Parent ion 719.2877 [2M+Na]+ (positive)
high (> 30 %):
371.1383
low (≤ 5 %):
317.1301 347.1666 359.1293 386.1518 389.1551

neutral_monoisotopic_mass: 348.1485. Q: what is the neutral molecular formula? C18H21FN2O4. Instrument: Bruker timsTOF Pro 2. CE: 40 eV. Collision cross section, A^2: 252.3.
